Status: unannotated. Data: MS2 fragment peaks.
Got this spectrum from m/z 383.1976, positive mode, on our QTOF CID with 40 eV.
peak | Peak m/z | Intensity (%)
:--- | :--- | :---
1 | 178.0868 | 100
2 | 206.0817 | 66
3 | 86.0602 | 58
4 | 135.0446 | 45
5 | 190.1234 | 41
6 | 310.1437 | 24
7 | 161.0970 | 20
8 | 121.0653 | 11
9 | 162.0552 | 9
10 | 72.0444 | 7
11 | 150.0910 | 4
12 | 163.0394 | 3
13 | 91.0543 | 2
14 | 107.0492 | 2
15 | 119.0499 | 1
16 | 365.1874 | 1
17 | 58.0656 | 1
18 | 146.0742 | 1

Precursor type [M+H]+; M(neutral) = 383.1976 - 1.0073 = 382.1903 Da.
70 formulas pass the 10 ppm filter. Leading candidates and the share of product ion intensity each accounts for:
C22H26N2O4 +2.8 ppm, 100%
C17H27ClN6O2 +5.0 ppm, 100%
C16H27N6O3P +5.5 ppm, 100%
Candidate C22H26N2O4 preferred (+2.8 ppm, RDBE 11); candidates such as C17H27ClN6O2 achieve the same coverage only with more heteroatom kinds.
Fragment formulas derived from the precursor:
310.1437 C19H20NO3+, loss of C3H7NO
206.0817 C11H12NO3+, loss of C11H15NO
190.1234 C12H16NO+, loss of C10H11NO3
178.0868 C10H12NO2+, loss of C12H15NO2
162.0552 C9H8NO2+, loss of C13H19NO2
161.0970 C11H13O+, loss of C11H14N2O3
135.0446 C8H7O2+, loss of C14H20N2O2
121.0653 C8H9O+, loss of C14H18N2O3
86.0602 C4H8NO+, loss of C18H19NO3
Identified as COc1ccccc1C1CCN(C(=O)c2ccccc2OCC(=O)N(C)C)C1 (molecular formula C22H26N2O4).
